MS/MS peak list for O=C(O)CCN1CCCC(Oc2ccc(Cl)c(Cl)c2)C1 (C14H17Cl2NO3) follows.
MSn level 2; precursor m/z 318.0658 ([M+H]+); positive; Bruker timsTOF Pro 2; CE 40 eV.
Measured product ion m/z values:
86.0611 51 C4H8NO+
96.0816 999 C6H10N+
97.0893 220 C6H11N+
114.0920 75 C6H12NO+
128.0719 122 C6H10NO2+
156.1030 359 C8H14NO2+
174.9719 56 C7H5Cl2O+
258.0455 586 C12H14Cl2NO+
